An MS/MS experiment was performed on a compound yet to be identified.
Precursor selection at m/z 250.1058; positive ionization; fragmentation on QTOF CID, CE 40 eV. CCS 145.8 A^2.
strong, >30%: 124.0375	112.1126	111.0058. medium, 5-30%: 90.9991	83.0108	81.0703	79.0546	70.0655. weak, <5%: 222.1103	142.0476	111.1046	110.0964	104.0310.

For [M+H-CH3OH]+ the neutral molecule weighs 250.1058 + 31.0189 = 281.1247.
Mass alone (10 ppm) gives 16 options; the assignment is C12H18F3NO3, error +3.1 ppm, RDBE 3.
Interpreting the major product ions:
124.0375 C4H5F3N+, loss of C7H10O2
112.1126 C7H14N+, loss of C4HF3O2
111.0058 C3H2F3O+, loss of C8H13NO
83.0108 C2H2F3+, loss of C9H13NO2
81.0703 C6H9+, loss of C5H6F3NO2
Fragment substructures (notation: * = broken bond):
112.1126 *N(C)C1(*)CCCCC1
111.0058 *C(=O)CC(F)(F)F
83.0108 *CC(F)(F)F
81.0703 *C1(*)CCCCC1
Annotation: COC(=O)C1(N(C)C(=O)CC(F)(F)F)CCCCC1, C12H18F3NO3
